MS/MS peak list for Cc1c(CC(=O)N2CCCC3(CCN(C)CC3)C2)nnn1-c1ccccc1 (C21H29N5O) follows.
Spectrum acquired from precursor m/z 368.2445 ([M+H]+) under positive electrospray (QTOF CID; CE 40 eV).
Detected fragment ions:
110.097 11 C7H12N+
138.128 37 C9H16N+
144.081 88
152.144 18 C10H18N+
167.155 11 C10H19N2+
169.170 13 C10H21N2+
172.077 100
174.092 28 C11H12NO+
195.150 59 C11H19N2O+
200.082 14 C11H10N3O+
340.239 42
368.245 37 C21H30N5O+
Ion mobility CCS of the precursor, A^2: 196.5
